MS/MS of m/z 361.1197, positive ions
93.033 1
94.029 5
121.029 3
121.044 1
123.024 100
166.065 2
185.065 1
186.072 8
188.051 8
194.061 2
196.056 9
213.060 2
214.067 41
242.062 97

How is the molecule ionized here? [M+H]+. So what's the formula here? C18H17FN2O5. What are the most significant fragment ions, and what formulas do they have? 242.062 C14H9FNO2+, 214.067 C13H9FNO+, 123.024 C7H4FO+. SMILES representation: COC(=O)C(O)CNC(=O)c1cccc(NC(=O)c2ccc(F)cc2)c1. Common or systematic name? methyl (2S)-3-{[3-(4-fluorobenzamido)phenyl]formamido}-2-hydroxypropanoate. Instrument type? Bruker timsTOF Pro 2. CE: 40 eV. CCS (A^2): 189.7.
